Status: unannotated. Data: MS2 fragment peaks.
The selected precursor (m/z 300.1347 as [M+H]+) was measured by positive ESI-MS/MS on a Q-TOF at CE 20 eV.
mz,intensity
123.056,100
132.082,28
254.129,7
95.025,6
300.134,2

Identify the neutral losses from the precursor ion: CH2O2 (formic acid (or H2O + CO)) to 254.129. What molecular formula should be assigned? C16H17N3O3. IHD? 10. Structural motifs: carboxylic acid, amide, benzene ring, pyrazole. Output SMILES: CCn1cc(C(=O)N2CCc3ccccc3C2C(=O)O)cn1.
